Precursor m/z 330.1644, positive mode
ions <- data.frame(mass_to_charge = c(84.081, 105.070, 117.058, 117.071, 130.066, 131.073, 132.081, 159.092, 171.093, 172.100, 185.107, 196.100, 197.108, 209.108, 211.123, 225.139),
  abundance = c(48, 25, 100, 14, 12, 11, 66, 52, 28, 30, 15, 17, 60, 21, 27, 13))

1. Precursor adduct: [M+H]+
2. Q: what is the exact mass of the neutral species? 329.1562
3. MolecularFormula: C18H23N3OS
4. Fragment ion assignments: 197.108 C13H13N2+, 159.092 C10H11N2+, 117.058 C8H7N+
5. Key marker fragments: 84.081 = tetrahydropyridinium (piperidine type)
6. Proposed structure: CSCC(=O)N1CCCCC1c1nc(-c2ccc(C)cc2)c[nH]1
7. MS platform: Bruker timsTOF Pro 2
8. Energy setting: 60 eV
9. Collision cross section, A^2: 181.4
